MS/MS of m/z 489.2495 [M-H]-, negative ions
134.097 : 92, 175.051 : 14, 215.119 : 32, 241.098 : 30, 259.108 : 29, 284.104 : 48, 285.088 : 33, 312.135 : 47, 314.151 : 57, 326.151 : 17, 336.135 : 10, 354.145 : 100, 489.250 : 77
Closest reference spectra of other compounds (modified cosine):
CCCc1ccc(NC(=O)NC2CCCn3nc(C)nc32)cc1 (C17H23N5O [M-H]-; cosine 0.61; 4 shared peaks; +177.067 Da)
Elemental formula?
C28H34N4O4
m/z 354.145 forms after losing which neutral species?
C9H13N
Determine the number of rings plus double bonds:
14
Structure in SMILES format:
CC(C)c1ccc(NC(=O)CN2C(=O)C3CCCCN3c3ccc(C(=O)N4CCOCC4)cc32)cc1
MS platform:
Orbitrap ID-X
Which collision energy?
stepped or merged NCE 20/45/60
